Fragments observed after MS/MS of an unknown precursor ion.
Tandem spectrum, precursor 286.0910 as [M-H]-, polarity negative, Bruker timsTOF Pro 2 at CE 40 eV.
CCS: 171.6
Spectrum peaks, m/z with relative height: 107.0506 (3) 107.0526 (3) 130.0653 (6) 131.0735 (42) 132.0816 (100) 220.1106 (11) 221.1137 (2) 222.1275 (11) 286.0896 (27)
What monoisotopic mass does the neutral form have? 287.0980
Precursor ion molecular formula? C16H16NO2S-
Neutral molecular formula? C16H17NO2S
Which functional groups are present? aniline nitrogen, sulfonamide, benzene ring
What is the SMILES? Cc1ccc(S(=O)(=O)Nc2ccc3c(c2)CCC3)cc1
Library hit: N-(2,3-dihydro-1H-inden-5-yl)-4-methylbenzene-1-sulfonamide
